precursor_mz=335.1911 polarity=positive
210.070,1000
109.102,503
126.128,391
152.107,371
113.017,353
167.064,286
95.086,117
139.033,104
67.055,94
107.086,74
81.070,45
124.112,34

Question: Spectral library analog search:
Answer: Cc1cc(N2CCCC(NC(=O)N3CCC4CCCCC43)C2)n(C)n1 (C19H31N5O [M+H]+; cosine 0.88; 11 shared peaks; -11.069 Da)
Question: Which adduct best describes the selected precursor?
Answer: [M+H]+
Question: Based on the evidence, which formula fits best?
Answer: C17H26N4OS
Question: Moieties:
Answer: urea, piperidine, pyrrolidine, thiazole
Question: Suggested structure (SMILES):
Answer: O=C(NC1CCN(c2nccs2)CC1)N1CC2CCCCC2C1
Question: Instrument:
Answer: Bruker timsTOF Pro 2
Question: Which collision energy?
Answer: 40 eV
